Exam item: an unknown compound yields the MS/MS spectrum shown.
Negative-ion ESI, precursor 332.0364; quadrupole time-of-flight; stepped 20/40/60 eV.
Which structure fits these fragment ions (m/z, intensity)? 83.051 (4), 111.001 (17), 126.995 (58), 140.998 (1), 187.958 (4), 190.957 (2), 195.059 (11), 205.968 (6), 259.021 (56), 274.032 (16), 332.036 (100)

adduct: [M-H]-
formula: C13H16ClNO5S
groups: carboxylic acid; sulfonamide; benzene ring; aryl chloride
name: 2-[5-chloro-2-(cyclobutylmethoxy)benzenesulfonamido]acetic acid
smiles: O=C(O)CNS(=O)(=O)c1cc(Cl)ccc1OCC1CCC1
